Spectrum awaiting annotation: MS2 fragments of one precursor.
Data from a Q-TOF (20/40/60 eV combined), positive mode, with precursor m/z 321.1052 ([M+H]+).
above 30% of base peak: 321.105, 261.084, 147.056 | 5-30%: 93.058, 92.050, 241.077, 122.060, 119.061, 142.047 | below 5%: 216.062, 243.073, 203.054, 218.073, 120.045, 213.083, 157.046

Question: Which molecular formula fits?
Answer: C16H14F2N2O3
Question: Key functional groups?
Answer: ester; amide; methoxy; benzene ring; pyridine; aryl fluoride
Question: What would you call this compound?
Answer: methyl 2-(2,4-difluorophenyl)-2-[(5-methylpyridin-3-yl)formamido]acetate
Question: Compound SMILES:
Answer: COC(=O)C(NC(=O)c1cncc(C)c1)c1ccc(F)cc1F
